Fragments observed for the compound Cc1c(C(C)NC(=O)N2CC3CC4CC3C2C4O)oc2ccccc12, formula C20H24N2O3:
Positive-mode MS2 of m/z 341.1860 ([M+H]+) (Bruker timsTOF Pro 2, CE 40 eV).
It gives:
short: 144.058 [C10H8O+],91.055 [C7H7+],123.081 [C8H11O+]
medium: 122.097 [C8H12N+],105.071 [C8H9+],131.050 [C9H7O+],165.104 [C9H13N2O+],131.086 [C10H11+]
tall: 159.081 [C11H11O+],166.087 [C9H12NO2+],93.071 [C7H9+]
CCS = 183.1
